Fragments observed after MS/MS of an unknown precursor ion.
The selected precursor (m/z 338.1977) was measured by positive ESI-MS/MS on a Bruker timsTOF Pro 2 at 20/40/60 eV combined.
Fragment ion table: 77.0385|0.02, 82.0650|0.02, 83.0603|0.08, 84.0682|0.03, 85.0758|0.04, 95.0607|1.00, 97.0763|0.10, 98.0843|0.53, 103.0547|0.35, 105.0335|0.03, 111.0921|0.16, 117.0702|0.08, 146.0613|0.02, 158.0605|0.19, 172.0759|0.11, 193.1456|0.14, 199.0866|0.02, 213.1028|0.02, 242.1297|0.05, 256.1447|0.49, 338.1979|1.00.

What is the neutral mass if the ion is [M+H]+? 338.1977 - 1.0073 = 337.1904 Da.
Mass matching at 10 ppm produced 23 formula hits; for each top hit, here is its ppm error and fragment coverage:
C19H23N5O +0.5 ppm, 98%
C16H24FN5O2 -2.9 ppm, 83%
C16H27N5OS -9.5 ppm, 82%
Chosen: C19H23N5O. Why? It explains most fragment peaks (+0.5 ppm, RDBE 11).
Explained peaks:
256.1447 C15H18N3O+, loss of C4H6N2
158.0605 C10H8NO+, loss of C9H16N4
111.0921 C6H11N2+, loss of C13H13N3O
98.0843 C5H10N2+, loss of C14H14N3O
95.0607 C5H7N2+, loss of C14H17N3O
Product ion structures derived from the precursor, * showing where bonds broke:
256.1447 *CN1CCN(Cc2ncc(-c3ccccc3)o2)CC1
158.0605 *Cc1ncc(-c2ccccc2)o1
111.0921 *CN1CCN(C*)CC1
95.0607 *Cc1nccn1C
Assigned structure Cn1ccnc1CN1CCN(Cc2ncc(-c3ccccc3)o2)CC1; molecular formula C19H23N5O.
